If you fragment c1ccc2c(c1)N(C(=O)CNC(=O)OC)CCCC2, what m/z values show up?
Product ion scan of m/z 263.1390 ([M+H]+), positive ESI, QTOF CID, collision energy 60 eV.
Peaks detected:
productMz: [160.1120, 146.0967, 144.0805, 132.0814, 132.0452, 131.0733, 130.0657, 118.0658, 117.0581, 106.0658, 104.0495, 103.0546, 91.0548, 88.0399, 79.0544, 77.0387]
h: [5, 8, 13, 14, 16, 10, 17, 75, 15, 100, 4, 4, 54, 4, 10, 13]
